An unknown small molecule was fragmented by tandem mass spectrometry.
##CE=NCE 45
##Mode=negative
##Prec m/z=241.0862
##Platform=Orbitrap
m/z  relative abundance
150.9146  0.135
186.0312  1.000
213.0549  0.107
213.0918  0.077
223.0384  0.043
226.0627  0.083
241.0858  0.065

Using [M-H]-, the arithmetic 241.0862 + 1.0073 gives 242.0935 Da for M.
Mass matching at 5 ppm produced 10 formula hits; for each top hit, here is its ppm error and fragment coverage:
C13H16F2S -2.5 ppm, 85%
C15H14O3 -3.4 ppm, 88%
C7H16ClFN4O2 -4.6 ppm, 88%
Equal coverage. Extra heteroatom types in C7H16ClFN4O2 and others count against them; C15H14O3 stands (-3.4 ppm, RDBE 9).
How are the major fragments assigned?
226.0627 C14H10O3-, loss of a methyl radical (CH3)
213.0918 C14H13O2-, loss of carbon monoxide (CO)
213.0549 C13H9O3-, loss of ethylene (C2H4)
186.0312 C11H6O3-, loss of C4H7
Name: lapachol; Formula: C15H14O3; SMILES: CC(C)=CCC1=C(O)c2ccccc2C(=O)C1=O
To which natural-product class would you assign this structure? Polyketides > Naphthalenes
